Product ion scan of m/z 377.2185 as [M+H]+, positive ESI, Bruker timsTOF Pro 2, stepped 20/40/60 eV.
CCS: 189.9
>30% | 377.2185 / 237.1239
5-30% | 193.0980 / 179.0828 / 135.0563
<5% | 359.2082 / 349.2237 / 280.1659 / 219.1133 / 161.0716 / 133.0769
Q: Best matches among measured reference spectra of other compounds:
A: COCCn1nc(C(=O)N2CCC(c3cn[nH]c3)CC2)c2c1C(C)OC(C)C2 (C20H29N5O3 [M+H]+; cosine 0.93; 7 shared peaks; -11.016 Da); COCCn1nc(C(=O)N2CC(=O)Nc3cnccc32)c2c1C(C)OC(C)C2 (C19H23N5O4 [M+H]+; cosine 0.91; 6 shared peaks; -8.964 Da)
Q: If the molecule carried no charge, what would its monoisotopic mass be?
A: 376.2111
Q: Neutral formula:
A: C19H28N4O4
Q: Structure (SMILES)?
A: COCCn1nc(C(=O)N2CCN(C3CC3)C(=O)C2)c2c1C(C)OC(C)C2
